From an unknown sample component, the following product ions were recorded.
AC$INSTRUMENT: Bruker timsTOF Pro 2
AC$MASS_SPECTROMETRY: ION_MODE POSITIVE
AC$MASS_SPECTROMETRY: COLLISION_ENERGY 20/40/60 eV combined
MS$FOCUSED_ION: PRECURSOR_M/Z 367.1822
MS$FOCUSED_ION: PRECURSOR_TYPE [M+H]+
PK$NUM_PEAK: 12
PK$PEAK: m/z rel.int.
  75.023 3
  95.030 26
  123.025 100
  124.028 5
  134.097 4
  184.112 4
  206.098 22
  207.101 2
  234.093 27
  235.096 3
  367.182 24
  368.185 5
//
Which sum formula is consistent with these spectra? C22H23FN2O2. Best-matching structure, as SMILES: c1(C(=O)N2CCC(C(=O)Nc3ccc4c(c3)CCC4)CC2)ccc(F)cc1.
